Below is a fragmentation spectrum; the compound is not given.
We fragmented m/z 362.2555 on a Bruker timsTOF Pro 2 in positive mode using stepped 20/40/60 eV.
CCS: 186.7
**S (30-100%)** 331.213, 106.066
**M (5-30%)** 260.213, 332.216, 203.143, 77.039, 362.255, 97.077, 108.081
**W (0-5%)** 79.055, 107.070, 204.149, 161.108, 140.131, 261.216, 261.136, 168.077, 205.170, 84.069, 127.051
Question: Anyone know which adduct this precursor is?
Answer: [M+H]+
Question: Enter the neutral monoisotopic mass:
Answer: 361.2478
Question: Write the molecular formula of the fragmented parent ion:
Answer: C19H32N5O2+
Question: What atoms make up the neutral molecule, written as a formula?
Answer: C19H31N5O2
Question: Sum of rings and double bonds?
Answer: 7
Question: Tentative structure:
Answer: CCC(C)C1CN(Cc2ccc(C)nc2)CCN1CC(=O)NC(=O)NC
